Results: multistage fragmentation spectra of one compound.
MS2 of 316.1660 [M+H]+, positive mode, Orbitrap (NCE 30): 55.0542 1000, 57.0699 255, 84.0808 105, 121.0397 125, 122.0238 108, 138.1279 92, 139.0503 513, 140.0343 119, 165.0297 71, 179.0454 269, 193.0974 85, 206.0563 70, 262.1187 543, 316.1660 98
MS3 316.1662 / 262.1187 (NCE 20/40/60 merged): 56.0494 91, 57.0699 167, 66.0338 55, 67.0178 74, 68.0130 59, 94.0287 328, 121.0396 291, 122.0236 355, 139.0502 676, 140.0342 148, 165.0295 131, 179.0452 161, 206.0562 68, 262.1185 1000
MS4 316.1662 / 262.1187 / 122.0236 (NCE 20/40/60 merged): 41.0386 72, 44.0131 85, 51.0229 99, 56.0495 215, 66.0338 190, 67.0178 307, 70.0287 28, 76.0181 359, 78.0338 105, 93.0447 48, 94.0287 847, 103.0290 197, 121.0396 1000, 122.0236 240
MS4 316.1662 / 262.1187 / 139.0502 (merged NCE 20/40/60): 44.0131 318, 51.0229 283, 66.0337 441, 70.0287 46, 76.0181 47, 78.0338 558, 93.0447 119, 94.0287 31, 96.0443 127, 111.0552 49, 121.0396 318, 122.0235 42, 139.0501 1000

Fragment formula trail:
C17H22N3O3+, minus C4H6 gives C13H16N3O3+, minus C7H12N2O gives C6H4NO2+
C17H22N3O3+, minus C4H6 gives C13H16N3O3+, minus C7H9NO gives C6H7N2O2+
Provide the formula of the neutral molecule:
C17H21N3O3
Tentative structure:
CC(C)(C)c1cc(NC(=O)c2ccnc(OCC3CC3)c2)on1
Chemical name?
N-(3-tert-butyl-1,2-oxazol-5-yl)-2-(cyclopropylmethoxy)pyridine-4-carboxamide
